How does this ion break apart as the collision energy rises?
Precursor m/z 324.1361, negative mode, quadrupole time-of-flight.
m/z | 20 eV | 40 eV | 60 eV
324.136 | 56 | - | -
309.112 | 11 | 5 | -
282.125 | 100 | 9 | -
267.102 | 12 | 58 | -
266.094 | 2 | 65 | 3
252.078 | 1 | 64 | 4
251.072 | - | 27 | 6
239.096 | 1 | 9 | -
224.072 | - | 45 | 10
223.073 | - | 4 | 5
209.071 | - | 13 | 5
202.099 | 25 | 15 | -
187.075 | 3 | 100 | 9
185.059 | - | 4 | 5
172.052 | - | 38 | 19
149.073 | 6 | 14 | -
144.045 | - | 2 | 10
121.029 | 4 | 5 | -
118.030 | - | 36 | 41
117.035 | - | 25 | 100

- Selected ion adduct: [M-H]-
- Best-fit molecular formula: C18H19N3O3
- Elucidated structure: c1(C(=O)N(C)c2cc(-c3ccc(OC)cc3)[nH]n2)cc(C)oc1C
